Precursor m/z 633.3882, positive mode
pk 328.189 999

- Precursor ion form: [2M+Na]+
- Molecular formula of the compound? C18H27NO3
- Instrument: Bruker timsTOF Pro 2
- Collision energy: 40 eV
- CCS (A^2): 274.1
